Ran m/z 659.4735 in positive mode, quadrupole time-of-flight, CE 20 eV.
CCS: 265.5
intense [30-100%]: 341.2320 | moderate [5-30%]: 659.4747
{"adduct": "[2M+Na]+", "neutral_mass": "318.2420", "formula": "C18H30N4O"}
